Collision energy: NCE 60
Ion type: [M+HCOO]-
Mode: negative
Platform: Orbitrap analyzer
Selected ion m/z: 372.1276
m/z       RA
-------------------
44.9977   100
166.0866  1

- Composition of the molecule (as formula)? C19H21NO2S
- Functional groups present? amide, alcohol, benzene ring, thiophene
- 2D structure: O=C(NCC(O)c1ccc(-c2cccs2)cc1)C1CC=CCC1
